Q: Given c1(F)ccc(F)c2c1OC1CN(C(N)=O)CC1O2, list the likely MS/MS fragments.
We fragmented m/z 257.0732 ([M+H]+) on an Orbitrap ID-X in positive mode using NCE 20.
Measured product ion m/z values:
No.;m/z;Rel. Int. [%];annotation
1;257.0733;100;C11H11F2N2O3+
2;214.0675;96;C10H10F2NO2+
3;240.0469;17;C11H8F2NO3+
4;70.0650;8;C4H8N+
5;68.0494;8;C4H6N+
